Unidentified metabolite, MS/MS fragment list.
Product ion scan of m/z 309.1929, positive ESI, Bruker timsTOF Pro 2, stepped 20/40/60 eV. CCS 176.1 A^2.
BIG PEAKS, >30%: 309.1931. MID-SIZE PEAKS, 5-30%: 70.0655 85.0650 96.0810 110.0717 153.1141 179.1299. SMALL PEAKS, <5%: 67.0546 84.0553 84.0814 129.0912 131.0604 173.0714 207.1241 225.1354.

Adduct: [M+H]+
Neutral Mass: 308.1848
Fragments: 153.1141 C7H13N4+, 85.0650 C5H9O+, 70.0655 C4H8N+
Diagnostic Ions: 70.0655 = pyrrolinium (proline/pyrrolidine immonium)
Formula: C15H24N4O3
Rdbe: 6
Smiles: CC(OCC1CCCO1)C(=O)Nc1ccn(C2CCNC2)n1
Name: 2-[(oxolan-2-yl)methoxy]-N-[1-(pyrrolidin-3-yl)-1H-pyrazol-3-yl]propanamide
